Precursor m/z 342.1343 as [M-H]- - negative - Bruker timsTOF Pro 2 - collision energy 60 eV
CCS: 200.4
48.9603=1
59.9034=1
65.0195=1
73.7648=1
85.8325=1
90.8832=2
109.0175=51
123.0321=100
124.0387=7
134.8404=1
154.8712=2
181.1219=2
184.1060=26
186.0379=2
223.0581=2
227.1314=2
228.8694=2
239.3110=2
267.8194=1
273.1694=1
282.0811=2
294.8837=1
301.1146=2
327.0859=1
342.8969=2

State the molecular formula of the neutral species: C19H21NO5. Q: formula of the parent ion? C19H20NO5-. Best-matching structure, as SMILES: Cc1ccccc1C1(CNC(=O)c2ccc(C(=O)O)o2)CCOCC1. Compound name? 5-({[4-(2-methylphenyl)oxan-4-yl]methyl}carbamoyl)furan-2-carboxylic acid.
